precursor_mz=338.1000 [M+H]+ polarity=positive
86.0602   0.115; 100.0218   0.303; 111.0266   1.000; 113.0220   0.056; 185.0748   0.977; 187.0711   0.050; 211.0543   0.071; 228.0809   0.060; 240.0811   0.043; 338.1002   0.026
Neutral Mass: 337.0919
Candidate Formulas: C13H24NO3PS2 (-2.4 ppm), C15H19N3O2S2 (+2.5 ppm), C19H15NO5 (-6.8 ppm); 82 CHNOPSFCl formulas within 10 ppm
Formula: C15H19N3O2S2
Fragments: 211.0543 C9H11N2O2S+, 185.0748 C8H13N2OS+, 111.0266 C6H7S+, 100.0218 C4H6NS+, 86.0602 C4H8NO+
Smiles: Cc1csc(C2COCCN2C(=O)NCc2ccc(C)s2)n1
Instrument: Bruker timsTOF Pro 2
Collision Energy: 20 eV
Ccs: 174.4
